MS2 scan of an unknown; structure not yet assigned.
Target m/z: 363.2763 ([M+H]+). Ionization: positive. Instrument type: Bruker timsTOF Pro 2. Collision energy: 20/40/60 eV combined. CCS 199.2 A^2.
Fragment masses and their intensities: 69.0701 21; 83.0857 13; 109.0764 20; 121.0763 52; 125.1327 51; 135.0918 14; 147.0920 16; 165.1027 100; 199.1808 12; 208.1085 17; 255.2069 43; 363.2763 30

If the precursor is [M+H]+, then M = 363.2763 - 1.0073 = 362.2690 Da.
Entry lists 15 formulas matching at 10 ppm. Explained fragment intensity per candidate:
C20H34N4O2 +2.3 ppm, 100%
C15H35ClN8 +4.7 ppm, 52%
C25H34N2 -8.8 ppm, 52%
C16H30N10 +9.8 ppm, 52%
m/z 165.1027: C9H13N2O+ (C20H34N4O2); unassigned (C25H34N2).
The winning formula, C20H34N4O2, shows a +2.3 ppm deviation and RDBE 6.
Peak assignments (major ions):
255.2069 C14H27N2O2+, loss of C6H8N2
165.1027 C9H13N2O+, loss of C11H22N2O
125.1327 C9H17+, loss of C11H18N4O2
121.0763 C7H9N2+, loss of C13H26N2O2
69.0701 C5H9+, loss of C15H26N4O2
Putative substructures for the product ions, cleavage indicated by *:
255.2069 *OCCC(*)NC(=O)N(C)C1CCCC1C(C)(C)C
165.1027 *C1CCOC(c2ccnn2C)C1
125.1327 *C1CCCC1C(C)(C)C
Best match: CN(C(=O)NC1CCOC(c2ccnn2C)C1)C1CCCC1C(C)(C)C [C20H34N4O2]
